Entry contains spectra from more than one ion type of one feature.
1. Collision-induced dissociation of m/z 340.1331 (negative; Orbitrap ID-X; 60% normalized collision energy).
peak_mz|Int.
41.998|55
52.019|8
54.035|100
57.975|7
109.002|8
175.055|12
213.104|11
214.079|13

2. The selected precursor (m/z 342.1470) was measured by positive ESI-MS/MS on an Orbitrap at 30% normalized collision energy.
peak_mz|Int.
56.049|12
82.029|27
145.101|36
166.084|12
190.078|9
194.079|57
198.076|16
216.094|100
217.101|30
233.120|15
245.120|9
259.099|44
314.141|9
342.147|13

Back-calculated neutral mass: 341.1404 from 340.1331 as [M-H]-, 341.1397 from 342.1470 as [M+H]+.
Q: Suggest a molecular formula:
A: C16H16FN7O
Q: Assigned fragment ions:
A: from the [M-H]- precursor, 214.079 C12H9FN3-, 54.035 C3H4N-, 52.019 C3H2N-, 41.998 CNO-
Q: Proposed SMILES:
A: Cn1nncc1C(=O)NC1CCc2nnc(-c3ccc(F)cc3)n2C1
